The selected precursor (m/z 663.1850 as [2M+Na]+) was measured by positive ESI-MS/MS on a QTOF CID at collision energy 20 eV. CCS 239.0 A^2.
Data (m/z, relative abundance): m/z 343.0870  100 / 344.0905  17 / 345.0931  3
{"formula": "C16H14F2N2O3"}
